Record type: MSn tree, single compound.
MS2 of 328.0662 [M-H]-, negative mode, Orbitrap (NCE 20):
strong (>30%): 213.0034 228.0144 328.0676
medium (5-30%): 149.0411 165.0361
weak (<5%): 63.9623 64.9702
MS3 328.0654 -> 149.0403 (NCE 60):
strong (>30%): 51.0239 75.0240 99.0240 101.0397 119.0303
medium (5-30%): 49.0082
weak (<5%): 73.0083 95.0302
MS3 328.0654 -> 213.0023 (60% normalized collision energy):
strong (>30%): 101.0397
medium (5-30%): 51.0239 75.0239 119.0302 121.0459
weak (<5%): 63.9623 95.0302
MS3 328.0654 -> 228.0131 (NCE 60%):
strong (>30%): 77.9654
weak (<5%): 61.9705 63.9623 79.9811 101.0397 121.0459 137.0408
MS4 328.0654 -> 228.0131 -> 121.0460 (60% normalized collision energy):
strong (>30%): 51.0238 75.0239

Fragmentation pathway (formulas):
C14H15FNO5S- -(C5H9NO4S)-> C9H6FO-
C14H15FNO5S- -(C5H9NO2)-> C9H6FO3S-
C14H15FNO5S- -(C5H8O2)-> C9H7FNO3S- -(CHNO3S)-> C8H6F-
formula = C14H16FNO5S
smiles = Cc1c(S(=O)(=O)NC(C(=O)O)C(C)C)oc2ccc(F)cc12
